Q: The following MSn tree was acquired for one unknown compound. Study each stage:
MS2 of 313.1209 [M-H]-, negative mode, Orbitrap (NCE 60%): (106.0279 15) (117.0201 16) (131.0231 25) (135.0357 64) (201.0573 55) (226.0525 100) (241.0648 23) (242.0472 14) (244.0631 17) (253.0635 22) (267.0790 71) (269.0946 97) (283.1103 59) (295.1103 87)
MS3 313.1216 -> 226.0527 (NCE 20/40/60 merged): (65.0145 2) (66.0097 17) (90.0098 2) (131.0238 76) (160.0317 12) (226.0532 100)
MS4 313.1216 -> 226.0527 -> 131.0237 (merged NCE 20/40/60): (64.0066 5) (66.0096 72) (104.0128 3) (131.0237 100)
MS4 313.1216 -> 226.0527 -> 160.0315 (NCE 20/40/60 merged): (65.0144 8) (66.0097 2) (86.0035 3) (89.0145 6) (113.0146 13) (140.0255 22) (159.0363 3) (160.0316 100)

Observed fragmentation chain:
C15H14FN6O- -(C4H9NO)-> C11H5FN5- -(C6H4F)-> C5HN5-
formula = C15H15FN6O
smiles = Fc1ccc(Nc2nc(N3CCOCC3)c3[nH]cnc3n2)cc1
name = N-(4-fluorophenyl)-6-morpholino-9H-purin-2-amine
